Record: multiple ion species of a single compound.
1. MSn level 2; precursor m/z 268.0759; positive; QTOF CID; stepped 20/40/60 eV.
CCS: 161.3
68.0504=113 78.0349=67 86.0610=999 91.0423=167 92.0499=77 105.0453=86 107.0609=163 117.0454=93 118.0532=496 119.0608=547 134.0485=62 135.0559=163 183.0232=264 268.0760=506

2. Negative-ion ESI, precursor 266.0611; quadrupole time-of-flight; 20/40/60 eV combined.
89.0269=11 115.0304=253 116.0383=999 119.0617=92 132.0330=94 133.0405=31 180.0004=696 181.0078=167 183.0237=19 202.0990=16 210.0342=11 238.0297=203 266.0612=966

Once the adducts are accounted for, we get 267.0686 from 268.0759 as [M+H]+; 267.0684 from 266.0611 as [M-H]-.
Formula: C11H13N3O3S
Fragments: from the [M+H]+ precursor, 183.0232 C7H7N2O2S+; 119.0608 C7H7N2+; 118.0532 C7H6N2+; 91.0423 C6H5N+; 86.0610 C4H8NO+
Smiles: Cc1ncc(S(=O)(=O)N2CCC(O)C2)cc1C#N
